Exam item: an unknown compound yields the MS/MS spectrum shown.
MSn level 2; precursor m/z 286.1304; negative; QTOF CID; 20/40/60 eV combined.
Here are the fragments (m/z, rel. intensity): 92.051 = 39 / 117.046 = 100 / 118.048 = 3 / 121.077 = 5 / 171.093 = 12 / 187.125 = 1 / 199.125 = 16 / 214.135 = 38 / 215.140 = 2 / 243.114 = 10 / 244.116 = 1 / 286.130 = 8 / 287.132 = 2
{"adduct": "[M-H]-", "fragments": "92.051 C6H6N-", "formula": "C14H17N5O2", "rdbe": "9", "groups": "carboxylic acid, tertiary amine, benzene ring, piperidine", "smiles": "c1cccc(-n2nnnc2CN2CCCCC2C(=O)O)c1"}
